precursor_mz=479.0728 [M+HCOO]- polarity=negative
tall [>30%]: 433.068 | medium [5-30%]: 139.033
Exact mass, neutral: 434.0750
Formulas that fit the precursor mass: C18H19ClN6OS2 (-1.0 ppm), C13H22ClF2N4O4PS (-2.3 ppm), C18H16ClFN6O2S (+4.1 ppm); 168 CHNOPSFCl formulas within 5 ppm
What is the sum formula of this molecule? C18H19ClN6OS2
Product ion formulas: 433.068 C18H18ClN6OS2-
Functional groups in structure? amide, thioether, benzene ring, pyrimidine, aryl chloride
Structure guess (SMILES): Cc1cc(C)nc(SCc2nnc(SCC(=O)Nc3cccc(Cl)c3)n2C)n1
Instrument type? Orbitrap ID-X
Which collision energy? 15% (normalized)
